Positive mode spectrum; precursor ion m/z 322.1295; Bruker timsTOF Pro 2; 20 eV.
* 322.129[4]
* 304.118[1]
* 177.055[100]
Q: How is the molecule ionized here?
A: [M+H]+
Q: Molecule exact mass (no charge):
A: 321.1212
Q: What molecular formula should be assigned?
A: C16H19NO6
Q: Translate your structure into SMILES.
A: O1CCCOc2cc(C(=O)N3CCOCC3CC(=O)O)ccc21
